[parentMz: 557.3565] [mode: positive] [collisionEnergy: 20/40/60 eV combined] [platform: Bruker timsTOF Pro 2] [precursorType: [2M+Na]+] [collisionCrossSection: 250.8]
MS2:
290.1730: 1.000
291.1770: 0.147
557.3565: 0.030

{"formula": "C15H25NO3"}
